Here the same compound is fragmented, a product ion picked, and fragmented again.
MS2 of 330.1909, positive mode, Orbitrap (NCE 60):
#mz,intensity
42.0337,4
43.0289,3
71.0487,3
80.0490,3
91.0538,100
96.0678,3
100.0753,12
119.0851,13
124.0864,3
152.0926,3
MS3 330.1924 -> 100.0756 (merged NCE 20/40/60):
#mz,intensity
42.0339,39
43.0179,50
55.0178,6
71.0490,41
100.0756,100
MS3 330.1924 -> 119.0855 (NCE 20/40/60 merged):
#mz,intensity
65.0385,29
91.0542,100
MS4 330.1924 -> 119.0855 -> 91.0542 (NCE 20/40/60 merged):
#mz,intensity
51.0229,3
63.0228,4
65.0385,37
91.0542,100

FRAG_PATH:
C17H24N5O2+ -(C12H14N4O)-> C5H10NO+
C17H24N5O2+ -(C8H13N5O2)-> C9H11+ -(C2H4)-> C7H7+
adduct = [M+H]+
formula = C17H23N5O2
smiles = CCC(CC(=O)N1CCC(O)(c2nn[nH]n2)CC1)c1ccccc1
